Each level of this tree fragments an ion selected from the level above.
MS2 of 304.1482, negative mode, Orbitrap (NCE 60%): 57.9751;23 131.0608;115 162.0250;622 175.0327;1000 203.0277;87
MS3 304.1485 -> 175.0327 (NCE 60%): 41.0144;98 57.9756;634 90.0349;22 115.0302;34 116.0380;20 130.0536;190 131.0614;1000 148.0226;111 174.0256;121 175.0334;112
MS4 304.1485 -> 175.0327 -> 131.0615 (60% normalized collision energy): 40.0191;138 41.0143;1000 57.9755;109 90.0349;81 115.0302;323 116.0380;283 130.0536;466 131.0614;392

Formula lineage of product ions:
C16H22N3OS- -(C7H15NO)-> C9H7N2S- -(CS)-> C8H7N2-
Q: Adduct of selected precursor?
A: [M-H]-
Q: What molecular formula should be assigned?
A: C16H23N3OS
Q: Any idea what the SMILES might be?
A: Cc1ccc2nc(SCC(=O)N(C(C)C)C(C)C)[nH]c2c1
